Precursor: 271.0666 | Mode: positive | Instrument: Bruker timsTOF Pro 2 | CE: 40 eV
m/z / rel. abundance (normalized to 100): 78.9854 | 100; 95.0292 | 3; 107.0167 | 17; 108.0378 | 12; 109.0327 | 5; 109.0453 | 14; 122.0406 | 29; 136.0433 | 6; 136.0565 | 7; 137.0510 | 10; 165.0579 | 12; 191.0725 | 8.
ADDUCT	[M+H]+
NEUTRAL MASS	270.0587
PRECURSOR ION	C10H12FN4O2S+
FRAGMENTS	109.0453 C7H6F+, 107.0167 C3H7O2S+, 78.9854 CH3O2S+
DIAGNOSTIC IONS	109.0453 = fluorobenzyl
FORMULA	C10H11FN4O2S
RDBE	7
GROUPS	benzene ring, aryl fluoride
SMILES	c1(-c2cccc(F)c2)nnn(CCS(C)(=O)=O)n1
